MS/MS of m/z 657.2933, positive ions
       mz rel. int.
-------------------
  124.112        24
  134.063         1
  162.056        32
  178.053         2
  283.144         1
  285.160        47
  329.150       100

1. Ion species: [2M+H]+
2. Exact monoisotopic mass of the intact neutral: 328.1423
3. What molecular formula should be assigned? C18H20N2O4
4. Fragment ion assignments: 329.150 C18H21N2O4+; 285.160 C17H21N2O2+; 162.056 C9H8NO2+
5. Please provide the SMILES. Cc1ccc2oc(C(=O)N3C(C(=O)O)CC4CCCCC43)cc2n1
6. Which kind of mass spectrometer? Bruker timsTOF Pro 2
7. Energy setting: 60 eV
8. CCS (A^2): 246.4
